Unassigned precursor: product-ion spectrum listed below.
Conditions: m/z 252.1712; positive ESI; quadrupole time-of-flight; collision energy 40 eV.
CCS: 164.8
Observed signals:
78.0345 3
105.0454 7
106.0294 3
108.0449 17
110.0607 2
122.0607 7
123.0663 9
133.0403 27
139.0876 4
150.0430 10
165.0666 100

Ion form [M+H]+; neutral M computed as 252.1712 - 1.0073 = 251.1639.
5 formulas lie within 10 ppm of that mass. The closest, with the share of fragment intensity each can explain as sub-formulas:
C13H21N3O2 +2.2 ppm, 81%
C10H22FN3O3 -2.4 ppm, 0%
C11H26NO3P -4.4 ppm, 0%
C12H26ClNO2 -5.1 ppm, 0%
C8H22ClN7 +5.6 ppm, 0%
The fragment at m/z 139.0876 argues against C8H22ClN7, since only C13H21N3O2 gives a fit, namely C7H11N2O+.
Fragments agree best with C13H21N3O2, which has 5 rings plus double bonds and a +2.2 ppm error.
Top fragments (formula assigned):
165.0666 C8H9N2O2+, loss of C5H13N
150.0430 C7H6N2O2+, loss of C6H16N
139.0876 C7H11N2O+, loss of C6H11NO
133.0403 C7H5N2O+, loss of C6H17NO
122.0607 C7H8NO+, loss of C6H14N2O
108.0449 C6H6NO+, loss of C7H16N2O
106.0294 C6H4NO+, loss of C7H18N2O
105.0454 C6H5N2+, loss of C7H17NO2
78.0345 C5H4N+, loss of C8H18N2O2
These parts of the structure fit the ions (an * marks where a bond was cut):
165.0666 *C(=O)NCc1ccc(OC)nc1
150.0430 *Oc1ccc(CNC(*)=O)cn1
139.0876 *NCc1ccc(OC)nc1
133.0403 *C(=O)NCc1ccc(*)nc1
With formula C13H21N3O2, the structure that explains the spectrum is CCC(CC)NC(=O)NCc1ccc(OC)nc1.
